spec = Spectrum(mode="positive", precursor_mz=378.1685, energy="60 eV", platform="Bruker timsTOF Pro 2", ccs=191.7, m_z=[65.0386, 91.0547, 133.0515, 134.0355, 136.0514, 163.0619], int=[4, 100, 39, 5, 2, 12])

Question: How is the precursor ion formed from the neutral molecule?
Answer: [M+H]+
Question: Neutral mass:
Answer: 377.1600
Question: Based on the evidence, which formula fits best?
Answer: C19H19N7O2
Question: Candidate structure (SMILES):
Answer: Cc1cc(NC(=O)Cn2cnc3c(cnn3C)c2=O)n(Cc2ccccc2)n1
